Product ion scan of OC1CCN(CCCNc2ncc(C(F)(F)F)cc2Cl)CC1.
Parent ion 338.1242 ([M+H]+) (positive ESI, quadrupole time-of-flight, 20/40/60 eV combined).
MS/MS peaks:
idx, Mass, abundance
1, 98.097, 24
2, 114.092, 65
3, 142.123, 35
4, 146.022, 53
5, 173.032, 32
6, 179.983, 80
7, 181.998, 31
8, 209.009, 1000
9, 237.040, 991
10, 338.125, 727
CCS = 172.1
